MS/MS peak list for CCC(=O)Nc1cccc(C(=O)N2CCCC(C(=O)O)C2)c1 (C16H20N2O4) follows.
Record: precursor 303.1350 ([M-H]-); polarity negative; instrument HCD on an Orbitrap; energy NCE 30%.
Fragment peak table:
x <- c(148.0762, 203.1181, 259.1443, 303.1342)
ab <- c(0.075, 0.138, 1.000, 0.241)
label <- c("C9H10NO-", "C12H15N2O-", "C15H19N2O2-", "C16H19N2O4-")
